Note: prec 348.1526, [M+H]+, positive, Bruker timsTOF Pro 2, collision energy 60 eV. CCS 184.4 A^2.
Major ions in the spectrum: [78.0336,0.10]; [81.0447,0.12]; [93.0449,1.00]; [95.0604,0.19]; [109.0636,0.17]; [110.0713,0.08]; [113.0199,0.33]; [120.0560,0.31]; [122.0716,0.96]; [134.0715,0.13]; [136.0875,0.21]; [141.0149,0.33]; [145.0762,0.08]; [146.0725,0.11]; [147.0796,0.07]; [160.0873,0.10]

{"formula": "C18H19F2N3O2", "smiles": "O=C(Nc1cccnc1N1CCC(CO)CC1)c1cc(F)cc(F)c1"}
